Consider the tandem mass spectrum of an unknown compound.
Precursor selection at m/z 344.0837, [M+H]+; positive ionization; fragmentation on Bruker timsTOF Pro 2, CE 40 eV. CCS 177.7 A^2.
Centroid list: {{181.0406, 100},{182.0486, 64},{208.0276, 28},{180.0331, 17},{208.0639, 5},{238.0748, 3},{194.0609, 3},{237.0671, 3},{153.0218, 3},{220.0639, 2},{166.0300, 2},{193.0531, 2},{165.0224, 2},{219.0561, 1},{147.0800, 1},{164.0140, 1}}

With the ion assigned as [M+H]+, the free molecule has mass 344.0837 - 1.0073 = 343.0764.
formula_candidates=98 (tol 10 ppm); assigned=C14H18ClN3O3S; error=+2.0 ppm; rdbe=7
Fragment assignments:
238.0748 C11H13ClN3O+, loss of C3H6O2S
208.0639 C10H11ClN3+, loss of C4H8O3S
208.0276 C9H7ClN3O+, loss of C5H12O2S
182.0486 C8H9ClN3+, loss of C6H10O3S
180.0331 C8H7ClN3+, loss of C6H12O3S
Substructures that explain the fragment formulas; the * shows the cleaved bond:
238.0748 *C(C)C(=O)Nc1nc2cc(Cl)ccc2n1C
208.0276 *C(=O)Nc1nc2cc(Cl)ccc2n1C
182.0486 *Nc1nc2cc(Cl)ccc2n1C
180.0331 *Nc1nc2cc(Cl)ccc2n1C
So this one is N-(5-chloro-1-methyl-1H-1,3-benzodiazol-2-yl)-2-(propane-2-sulfonyl)propanamide, C14H18ClN3O3S, with SMILES CC(C)S(=O)(=O)C(C)C(=O)Nc1nc2cc(Cl)ccc2n1C.
